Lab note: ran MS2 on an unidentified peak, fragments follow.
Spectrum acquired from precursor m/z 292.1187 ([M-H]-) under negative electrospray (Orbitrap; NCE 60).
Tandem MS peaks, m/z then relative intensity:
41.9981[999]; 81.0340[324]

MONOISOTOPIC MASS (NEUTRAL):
293.1263
Precursor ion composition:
C15H18NO5-
Assign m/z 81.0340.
C5H5O-
Based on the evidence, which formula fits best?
C15H19NO5
Which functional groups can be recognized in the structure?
carboxylic acid; amide; furan
Compound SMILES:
Cc1coc(C(=O)NC2CCOC3(C2)CC(C(=O)O)C3)c1
